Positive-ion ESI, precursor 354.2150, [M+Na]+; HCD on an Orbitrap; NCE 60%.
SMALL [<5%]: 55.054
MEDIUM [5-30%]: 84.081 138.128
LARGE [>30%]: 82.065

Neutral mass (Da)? 331.2260. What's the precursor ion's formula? C19H29N3NaO2+. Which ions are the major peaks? 138.128 C9H16N+, 84.081 C5H10N+, 82.065 C5H8N+. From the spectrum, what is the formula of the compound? C19H29N3O2. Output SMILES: Cc1cc(C2CCCN2CC(=O)N2CCCC3CCCCC32)no1.
